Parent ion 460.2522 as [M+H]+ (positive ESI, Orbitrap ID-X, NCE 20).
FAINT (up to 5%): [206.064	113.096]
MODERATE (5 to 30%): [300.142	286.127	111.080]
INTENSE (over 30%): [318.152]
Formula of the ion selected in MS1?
C26H38NO4S+
Fragmentation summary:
318.152 C18H24NO2S+, 300.142 C18H22NOS+, 111.080 C7H11O+
Formula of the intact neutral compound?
C26H37NO4S
IHD?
9
Which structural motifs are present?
carboxylic acid, amide, methoxy, thiophene
Putative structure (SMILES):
COC1CCC(N(C(=O)C2CCC(C)CC2)c2cc(C3=CCCCC3)sc2C(=O)O)CC1
